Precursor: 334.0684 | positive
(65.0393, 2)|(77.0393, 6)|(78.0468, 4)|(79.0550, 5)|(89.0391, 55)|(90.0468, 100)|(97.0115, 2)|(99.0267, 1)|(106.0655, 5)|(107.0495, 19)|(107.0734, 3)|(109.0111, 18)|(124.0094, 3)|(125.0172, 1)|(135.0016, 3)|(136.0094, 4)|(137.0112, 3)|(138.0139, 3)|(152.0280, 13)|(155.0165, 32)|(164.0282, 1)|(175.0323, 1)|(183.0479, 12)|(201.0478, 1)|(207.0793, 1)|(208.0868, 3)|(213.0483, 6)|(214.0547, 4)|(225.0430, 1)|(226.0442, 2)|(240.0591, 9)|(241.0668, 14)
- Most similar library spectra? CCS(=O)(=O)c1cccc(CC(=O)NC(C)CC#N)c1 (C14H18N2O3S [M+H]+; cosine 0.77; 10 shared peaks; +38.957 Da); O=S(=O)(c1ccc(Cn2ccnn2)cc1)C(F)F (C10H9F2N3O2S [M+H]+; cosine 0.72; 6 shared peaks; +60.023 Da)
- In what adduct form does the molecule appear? [M+H]+
- Best-fit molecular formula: C15H15N3O2S2
- Annotate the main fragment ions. 155.0165 C7H7O2S+; 90.0468 C7H6+; 89.0391 C7H5+
- Putative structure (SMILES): c1(CNc2ncnc3ccsc23)cccc(S(=O)(=O)CC)c1
- Which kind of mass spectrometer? Bruker timsTOF Pro 2
- CE: 60 eV
- Collision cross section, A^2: 177.7
